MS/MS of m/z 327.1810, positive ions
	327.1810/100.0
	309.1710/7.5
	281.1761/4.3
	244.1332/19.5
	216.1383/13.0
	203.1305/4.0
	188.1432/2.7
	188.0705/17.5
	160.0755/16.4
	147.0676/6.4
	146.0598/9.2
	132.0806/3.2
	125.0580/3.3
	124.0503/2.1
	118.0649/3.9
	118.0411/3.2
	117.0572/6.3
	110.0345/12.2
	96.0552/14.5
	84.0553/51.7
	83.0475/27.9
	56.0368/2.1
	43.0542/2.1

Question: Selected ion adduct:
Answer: [M+H]+
Question: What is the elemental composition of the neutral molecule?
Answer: C18H22N4O2
Question: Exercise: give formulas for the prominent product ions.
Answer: 244.1332 C15H18NO2+; 216.1383 C14H18NO+; 188.0705 C11H10NO2+; 160.0755 C10H10NO+; 110.0345 C4H4N3O+; 96.0552 C4H6N3+; 84.0553 C3H6N3+; 83.0475 C3H5N3+
Question: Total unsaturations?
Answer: 10
Question: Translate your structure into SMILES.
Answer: CC(C)CCn1ccc2c(OCC(=O)Nc3ncc[nH]3)cccc21
Question: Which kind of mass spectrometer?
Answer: Orbitrap ID-X, MSn scans merged into one pseudo-MS2
Question: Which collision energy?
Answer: NCE 15/20/30/40/60 merged
